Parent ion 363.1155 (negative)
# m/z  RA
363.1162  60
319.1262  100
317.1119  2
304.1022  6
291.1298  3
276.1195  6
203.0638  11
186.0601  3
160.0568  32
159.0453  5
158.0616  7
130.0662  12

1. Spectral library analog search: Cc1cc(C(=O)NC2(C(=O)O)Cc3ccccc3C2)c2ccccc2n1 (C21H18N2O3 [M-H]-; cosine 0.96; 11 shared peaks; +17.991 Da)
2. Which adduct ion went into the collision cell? [M-H]-
3. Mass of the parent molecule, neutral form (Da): 364.1223
4. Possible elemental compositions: C21H17FN2O3 (+1.3 ppm), C9H20F3N6O4P (-2.2 ppm), C18H21ClF4O (+2.9 ppm), C18H21FN2O3S (-8.0 ppm), C9H23F2N6O3PS (-8.3 ppm); 116 CHNOPSFCl formulas within 10 ppm
5. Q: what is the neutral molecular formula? C21H17FN2O3
6. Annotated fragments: 319.1262 C20H16FN2O-, 203.0638 C11H8FN2O-, 160.0568 C10H7FN-, 158.0616 C10H8NO-, 130.0662 C9H8N-
7. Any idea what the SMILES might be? Cc1cc(C(=O)NC2(C(=O)O)Cc3ccccc3C2)c2ccc(F)cc2n1
8. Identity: 2-(7-fluoro-2-methylquinoline-4-amido)-2,3-dihydro-1H-indene-2-carboxylic acid
9. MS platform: Bruker timsTOF Pro 2
10. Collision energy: 20 eV
11. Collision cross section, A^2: 192.4
